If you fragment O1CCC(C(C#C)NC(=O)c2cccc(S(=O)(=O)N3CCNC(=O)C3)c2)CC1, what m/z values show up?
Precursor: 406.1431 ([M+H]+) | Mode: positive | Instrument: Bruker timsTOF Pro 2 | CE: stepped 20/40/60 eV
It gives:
77.039	18	C6H5+
83.049	7	C5H7O+
91.055	6	C7H7+
93.070	6	C7H9+
95.086	5	C7H11+
99.055	9	C4H7N2O+
105.034	46	C7H5O+
121.029	15	C7H5O2+
123.081	15	C8H11O+
168.996	43	C7H5O3S+
238.065	11
266.060	16
267.044	60
284.070	14	C11H14N3O4S+
378.149	9	C18H24N3O4S+
406.144	100	C19H24N3O5S+
